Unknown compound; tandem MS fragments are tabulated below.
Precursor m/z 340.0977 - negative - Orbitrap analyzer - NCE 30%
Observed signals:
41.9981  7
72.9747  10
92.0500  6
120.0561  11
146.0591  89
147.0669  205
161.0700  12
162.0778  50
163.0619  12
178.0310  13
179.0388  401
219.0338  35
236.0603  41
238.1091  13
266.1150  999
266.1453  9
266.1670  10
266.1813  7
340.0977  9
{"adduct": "[M-H]-", "neutral_mass": "341.1059", "precursor_ion": "C15H14N7OS-", "fragments": "236.0603 C9H10N5OS-, 219.0338 C9H7N4OS-, 179.0388 C7H7N4S-, 147.0669 C7H7N4-, 146.0591 C7H6N4-", "formula": "C15H15N7OS", "rdbe": "12", "groups": "amide; thioether; pyridine; pyrimidine", "smiles": "Cc1cc(C)n2nc(SCC(=O)NN=Cc3cccnc3)nc2n1", "name": "2-[(5,7-dimethyl[1,2,4]triazolo[1,5-a]pyrimidin-2-yl)sulfanyl]-N'-(3-pyridinylmethylene)acetohydrazide"}
